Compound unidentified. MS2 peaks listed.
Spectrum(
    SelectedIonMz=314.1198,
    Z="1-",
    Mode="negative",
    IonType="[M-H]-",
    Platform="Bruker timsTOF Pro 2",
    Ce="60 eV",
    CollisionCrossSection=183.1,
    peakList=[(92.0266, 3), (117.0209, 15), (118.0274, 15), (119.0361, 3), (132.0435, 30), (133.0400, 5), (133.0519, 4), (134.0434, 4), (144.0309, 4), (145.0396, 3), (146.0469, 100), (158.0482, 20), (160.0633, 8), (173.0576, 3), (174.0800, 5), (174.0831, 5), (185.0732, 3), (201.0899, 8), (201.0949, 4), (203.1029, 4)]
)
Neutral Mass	315.1266
Precursor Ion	C14H16N7S-
Fragments	158.0482 C7H4N5-; 146.0469 C6H4N5-; 132.0435 C6H4N4-; 118.0274 C5H2N4-; 117.0209 C5HN4-
Formula	C14H17N7S
Rdbe	10
Groups	tertiary amine; piperazine; imidazole; thiazole; pyrimidine
Smiles	Cc1nc(CN2CCN(c3ncnc4nc[nH]c34)CC2)cs1
